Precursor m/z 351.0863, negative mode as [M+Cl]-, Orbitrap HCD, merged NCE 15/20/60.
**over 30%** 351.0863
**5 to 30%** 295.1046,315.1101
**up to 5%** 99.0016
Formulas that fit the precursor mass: C13H18F2N4OS (-0.1 ppm), C10H17ClN8O2 (+1.9 ppm), C10H19F3N4O2S (-3.7 ppm), C8H13F5N8 (-4.5 ppm), C15H19ClF2N2O (+4.7 ppm); 25 CHNOPSFCl formulas within 5 ppm
What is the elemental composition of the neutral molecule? C13H18F2N4OS
Neutral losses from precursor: ClH (hydrogen chloride) to 315.1101
Putative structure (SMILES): Cc1nnc(N2CC(NC(=O)C3CCC(F)(F)CC3)C2)s1
